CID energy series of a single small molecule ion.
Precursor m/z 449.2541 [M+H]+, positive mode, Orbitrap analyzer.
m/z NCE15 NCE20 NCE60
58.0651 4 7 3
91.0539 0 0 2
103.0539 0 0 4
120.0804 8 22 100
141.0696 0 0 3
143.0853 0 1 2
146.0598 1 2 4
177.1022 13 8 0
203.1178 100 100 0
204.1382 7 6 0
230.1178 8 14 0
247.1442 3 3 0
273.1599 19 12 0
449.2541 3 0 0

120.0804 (C8H10N+) becomes the base peak at high energy, while 203.1178 (C12H15N2O+) holds that role at low energy.
{"formula": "C26H32N4O3", "smiles": "CC(NC(=O)N1CC(c2ccccc2)C2COCCC21)c1ccc(NC(=O)NC2CC2)cc1"}
